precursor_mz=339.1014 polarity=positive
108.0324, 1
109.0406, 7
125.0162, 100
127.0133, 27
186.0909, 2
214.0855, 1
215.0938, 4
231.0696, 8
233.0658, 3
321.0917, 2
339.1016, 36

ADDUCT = [M+H]+
CANDIDATE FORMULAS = C15H24ClFOS2 (0.0 ppm), C18H15ClN4O (+2.0 ppm), C16H20ClN2O2P (-2.9 ppm); 93 CHNOPSFCl formulas within 10 ppm
FORMULA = C18H15ClN4O
FRAGMENTS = 231.0696 C13H12ClN2+, 125.0162 C7H6Cl+
SMILES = O=C(Nc1ccccc1NCc1ccc(Cl)cc1)c1ccnnc1
INSTRUMENT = Bruker timsTOF Pro 2
COLLISION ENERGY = 20 eV
CCS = 177.9
